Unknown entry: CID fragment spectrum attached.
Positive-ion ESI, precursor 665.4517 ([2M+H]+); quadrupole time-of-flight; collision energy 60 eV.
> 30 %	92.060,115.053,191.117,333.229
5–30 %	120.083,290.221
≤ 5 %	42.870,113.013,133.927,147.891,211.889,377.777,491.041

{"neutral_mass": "332.2212", "formula": "C18H28N4O2", "smiles": "CC(NC(N)=O)C(=O)NCc1ccc(CN2CCCCCC2)cc1"}
